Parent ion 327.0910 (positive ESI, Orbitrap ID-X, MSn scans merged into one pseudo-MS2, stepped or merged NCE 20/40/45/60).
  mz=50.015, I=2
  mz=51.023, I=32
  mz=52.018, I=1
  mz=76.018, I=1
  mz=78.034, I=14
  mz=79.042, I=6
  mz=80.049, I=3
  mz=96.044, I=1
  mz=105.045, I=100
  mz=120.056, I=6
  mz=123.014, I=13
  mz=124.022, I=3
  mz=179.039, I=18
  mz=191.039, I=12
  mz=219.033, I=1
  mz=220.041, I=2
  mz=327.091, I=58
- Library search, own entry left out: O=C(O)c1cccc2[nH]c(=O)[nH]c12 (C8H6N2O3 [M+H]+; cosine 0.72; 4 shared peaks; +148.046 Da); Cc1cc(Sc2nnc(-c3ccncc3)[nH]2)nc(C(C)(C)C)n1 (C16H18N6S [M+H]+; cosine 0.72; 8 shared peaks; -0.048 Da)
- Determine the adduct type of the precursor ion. [M+H-H2O]+
- Candidate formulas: C16H16N4O3S (-0.1 ppm), C14H10F2N8O (-0.8 ppm), C10H17N8O2PS (+2.9 ppm); 46 CHNOPSFCl formulas within 5 ppm
- Candidate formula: C16H16N4O3S
- Proposed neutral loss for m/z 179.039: C9H8O2
- Unsaturation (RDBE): 11
- Deduced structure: Cc1cccc(OCC(=O)NC(=S)NNC(=O)c2ccncc2)c1
- Any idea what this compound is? N-[(2-isonicotinoylhydrazino)carbothioyl]-2-(3-methylphenoxy)acetamide
